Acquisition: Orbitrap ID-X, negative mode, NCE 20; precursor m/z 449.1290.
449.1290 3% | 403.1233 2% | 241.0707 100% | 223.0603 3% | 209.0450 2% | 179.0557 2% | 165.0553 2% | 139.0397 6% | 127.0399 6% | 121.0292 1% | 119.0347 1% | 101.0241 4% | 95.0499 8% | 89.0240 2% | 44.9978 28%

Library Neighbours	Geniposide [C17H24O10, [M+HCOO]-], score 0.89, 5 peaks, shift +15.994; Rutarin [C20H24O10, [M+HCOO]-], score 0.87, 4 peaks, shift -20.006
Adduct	[M+HCOO]-
Candidate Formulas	C12H25ClN4O9 (-0.5 ppm), C12H18F2N10O2S (+1.2 ppm), C17H24O11 (-2.6 ppm), C15H23F3O9 (+3.4 ppm), C15H17FN10OS (+4.1 ppm); 85 CHNOPSFCl formulas within 5 ppm
Formula	C17H24O11
Precursor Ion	C18H25O13-
Rdbe	6
Np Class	Terpenoids > Monoterpenoids
Smiles	COC(=O)C1=COC(OC2OC(CO)C(O)C(O)C2O)C2C(C)CC(=O)C12O
Name	Hastatoside
Main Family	Verbenaceae
